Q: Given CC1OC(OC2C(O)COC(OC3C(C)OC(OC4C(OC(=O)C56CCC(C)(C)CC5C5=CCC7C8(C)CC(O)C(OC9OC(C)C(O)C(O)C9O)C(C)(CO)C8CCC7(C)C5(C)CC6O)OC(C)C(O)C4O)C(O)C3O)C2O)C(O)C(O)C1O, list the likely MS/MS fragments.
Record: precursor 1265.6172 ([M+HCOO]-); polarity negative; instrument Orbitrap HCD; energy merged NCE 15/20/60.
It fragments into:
intermediate (5-30%)	59.014 [C2H3O2-] 87.008 [C3H3O3-] 87.045 [C4H7O2-] 89.024 [C3H5O3-] 99.009 101.024 [C4H5O3-] 115.040 [C5H7O3-] 131.035 [C5H7O4-] 143.035 [C6H7O4-] 379.299 391.299 393.315 409.310 421.310 483.171 [C19H31O14-]
dominant (>30%)	71.013 [C3H3O2-] 73.029 [C3H5O2-] 85.029 [C4H5O2-] 113.024 [C5H5O3-]
